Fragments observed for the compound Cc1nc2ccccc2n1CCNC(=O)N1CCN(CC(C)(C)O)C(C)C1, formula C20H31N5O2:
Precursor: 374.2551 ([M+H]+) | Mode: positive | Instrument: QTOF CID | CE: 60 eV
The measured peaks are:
81.0709, 0.09 (C6H9+)
84.0817, 0.15 (C5H10N+)
87.0556, 0.05 (C3H7N2O+)
95.0856, 0.04 (C7H11+)
97.0763, 0.06 (C5H9N2+)
98.0973, 0.43 (C6H12N+)
112.1128, 0.20 (C7H14N+)
113.0718, 0.33 (C5H9N2O+)
127.0876, 1.00 (C6H11N2O+)
133.0770, 0.18 (C8H9N2+)
141.1030, 0.06 (C7H13N2O+)
146.0845, 0.05 (C9H10N2+)
153.1035, 0.17 (C8H13N2O+)
202.0987, 0.20 (C11H12N3O+)
224.1764, 0.06 (C12H22N3O+)
242.1876, 0.10 (C12H24N3O2+)
CCS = 184.0
